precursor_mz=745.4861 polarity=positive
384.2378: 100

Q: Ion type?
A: [2M+Na]+
Q: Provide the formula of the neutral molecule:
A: C19H31N5O2
Q: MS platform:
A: Bruker timsTOF Pro 2
Q: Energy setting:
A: 20 eV
Q: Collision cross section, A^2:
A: 271.9
